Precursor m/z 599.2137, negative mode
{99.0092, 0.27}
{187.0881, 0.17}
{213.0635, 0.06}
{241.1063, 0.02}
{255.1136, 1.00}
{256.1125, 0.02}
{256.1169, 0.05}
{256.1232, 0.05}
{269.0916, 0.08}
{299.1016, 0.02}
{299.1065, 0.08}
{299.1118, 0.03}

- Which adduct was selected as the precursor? [2M-H]-
- Which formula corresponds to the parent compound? C16H16N2O4
- Library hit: 1-[3-(4,5-dimethyl-1,3-oxazol-2-yl)phenyl]-5-oxopyrrolidine-3-carboxylic acid
- Identify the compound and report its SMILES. Cc1nc(-c2cccc(N3CC(C(=O)O)CC3=O)c2)oc1C
- MS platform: Bruker timsTOF Pro 2
- CE: 60 eV
- CCS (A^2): 234.6
